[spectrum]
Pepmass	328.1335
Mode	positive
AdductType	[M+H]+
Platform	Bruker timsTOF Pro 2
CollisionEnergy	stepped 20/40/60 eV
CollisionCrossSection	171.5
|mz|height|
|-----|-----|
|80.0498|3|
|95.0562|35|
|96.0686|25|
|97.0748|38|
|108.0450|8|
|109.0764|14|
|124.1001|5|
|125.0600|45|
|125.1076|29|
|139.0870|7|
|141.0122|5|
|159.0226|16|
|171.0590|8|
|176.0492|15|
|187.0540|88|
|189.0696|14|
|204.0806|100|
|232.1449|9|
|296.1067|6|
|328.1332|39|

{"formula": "C14H21N3O4S", "smiles": "CCn1nc(C)c(S(=O)(=O)NC(COC)c2ccco2)c1C"}
